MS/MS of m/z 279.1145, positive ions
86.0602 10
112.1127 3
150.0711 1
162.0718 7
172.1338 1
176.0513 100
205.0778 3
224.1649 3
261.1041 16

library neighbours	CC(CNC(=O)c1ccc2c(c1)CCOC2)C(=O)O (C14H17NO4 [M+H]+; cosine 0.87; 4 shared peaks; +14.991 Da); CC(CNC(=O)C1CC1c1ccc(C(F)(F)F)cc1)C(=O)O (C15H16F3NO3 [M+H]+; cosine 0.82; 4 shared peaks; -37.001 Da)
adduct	[M+H]+
formula	C14H15FN2O3
fragments	261.1041 C14H14FN2O2+, 176.0513 C10H7FNO+, 86.0602 C4H8NO+
neutral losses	H2O (water) to 261.1041
rdbe	8
smiles	Cc1cc(F)cc2[nH]c(C(=O)NCC(C)C(=O)O)cc12
instrument	Bruker timsTOF Pro 2
collision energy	20 eV
ccs	164.4
